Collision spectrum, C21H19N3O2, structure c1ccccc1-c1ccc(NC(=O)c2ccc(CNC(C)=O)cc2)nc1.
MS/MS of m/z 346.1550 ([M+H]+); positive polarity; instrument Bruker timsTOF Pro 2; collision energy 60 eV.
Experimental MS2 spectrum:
strong (>30%): 176.0717 [C10H10NO2+] 154.0661 [C11H8N+] 134.0610 [C8H8NO+] 128.0520 [C9H6N+] 127.0551 106.0659 [C7H8N+] 89.0398 [C7H5+] 79.0560 [C6H7+]
Collision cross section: 195.2
